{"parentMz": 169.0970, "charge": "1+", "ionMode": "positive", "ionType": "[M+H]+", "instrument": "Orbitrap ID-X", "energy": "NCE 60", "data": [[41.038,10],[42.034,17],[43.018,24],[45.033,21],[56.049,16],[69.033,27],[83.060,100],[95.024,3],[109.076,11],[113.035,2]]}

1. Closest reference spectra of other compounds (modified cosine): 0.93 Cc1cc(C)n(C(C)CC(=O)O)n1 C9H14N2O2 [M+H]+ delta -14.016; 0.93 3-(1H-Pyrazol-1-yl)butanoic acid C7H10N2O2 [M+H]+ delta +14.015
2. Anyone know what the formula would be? C8H12N2O2
3. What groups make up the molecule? carboxylic acid; pyrazole
4. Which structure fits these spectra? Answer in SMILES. Cc1ccn(C(C)CC(=O)O)n1
